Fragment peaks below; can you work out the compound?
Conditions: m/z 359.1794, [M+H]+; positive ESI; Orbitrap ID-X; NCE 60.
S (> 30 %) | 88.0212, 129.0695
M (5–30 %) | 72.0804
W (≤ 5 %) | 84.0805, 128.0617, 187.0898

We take [M+H]+, so the intact neutral weighs 359.1794 - 1.0073 = 358.1721 Da.
31 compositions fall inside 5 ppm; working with C20H26N2O2S (+1.7 ppm; RDBE 9).
Here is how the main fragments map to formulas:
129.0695 C10H9+, loss of C10H18N2O2S
88.0212 C3H6NS+, loss of C17H21NO2
84.0805 C5H10N+, loss of C15H17NO2S
72.0804 C4H10N+, loss of C16H17NO2S
Verdict: O=C(C1CSCN1C(=O)CC1CCc2ccccc2C1)N1CCCC1 (formula C20H26N2O2S).
Spatial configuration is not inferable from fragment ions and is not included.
